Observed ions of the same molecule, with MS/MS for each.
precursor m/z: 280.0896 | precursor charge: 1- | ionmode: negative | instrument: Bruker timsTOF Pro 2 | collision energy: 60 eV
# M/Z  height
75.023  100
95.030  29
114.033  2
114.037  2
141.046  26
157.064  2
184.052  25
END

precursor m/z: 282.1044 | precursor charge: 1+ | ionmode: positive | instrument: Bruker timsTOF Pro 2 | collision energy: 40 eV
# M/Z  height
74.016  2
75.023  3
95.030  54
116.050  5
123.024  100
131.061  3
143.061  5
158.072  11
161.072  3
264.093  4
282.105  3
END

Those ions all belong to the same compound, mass 281.0969 from 280.0896 as [M-H]-; 281.0971 from 282.1044 as [M+H]+.
1. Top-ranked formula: C16H12FN3O
2. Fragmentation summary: from the [M+H]+ precursor, 264.093 C16H11FN3+; 123.024 C7H4FO+; 95.030 C6H4F+; 75.023 C6H3+
3. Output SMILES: c1(-c2cc[nH]n2)ccc(NC(=O)c2cccc(F)c2)cc1
4. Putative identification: 3-fluoro-N-[4-(1H-pyrazol-3-yl)phenyl]benzamide
